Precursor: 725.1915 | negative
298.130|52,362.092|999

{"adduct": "[2M-H]-", "formula": "C15H17N5O4S", "instrument": "Bruker timsTOF Pro 2", "collision_energy": "20/40/60 eV combined", "ccs": "248.3"}
